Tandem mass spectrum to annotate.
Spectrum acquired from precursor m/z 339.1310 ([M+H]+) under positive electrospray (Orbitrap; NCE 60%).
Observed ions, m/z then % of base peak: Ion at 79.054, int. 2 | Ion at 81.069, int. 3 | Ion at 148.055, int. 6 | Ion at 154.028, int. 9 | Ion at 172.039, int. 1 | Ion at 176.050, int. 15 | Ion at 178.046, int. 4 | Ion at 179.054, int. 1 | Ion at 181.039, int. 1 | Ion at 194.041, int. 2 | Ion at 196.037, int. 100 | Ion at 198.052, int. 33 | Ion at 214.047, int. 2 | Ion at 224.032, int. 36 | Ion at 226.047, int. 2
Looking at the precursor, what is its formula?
C17H18F3N2O2+
Label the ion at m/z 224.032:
C11H5F3NO+
Composition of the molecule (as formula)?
C17H17F3N2O2
Determine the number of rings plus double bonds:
9
Which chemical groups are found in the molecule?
amide, benzene ring, pyridine, trifluoromethyl
Putative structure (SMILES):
O=C(NCC1CCCOC1)c1cnc2ccccc2c1C(F)(F)F
